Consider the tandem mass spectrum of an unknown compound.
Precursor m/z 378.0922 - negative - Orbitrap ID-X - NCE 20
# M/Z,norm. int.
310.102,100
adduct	[M+HCOO]-
formula	C19H15N3OS
groups	amide, nitrile, thioether, benzene ring, pyridine
smiles	Cc1ccc(NC(=O)CSc2nc3ccccc3cc2C#N)cc1
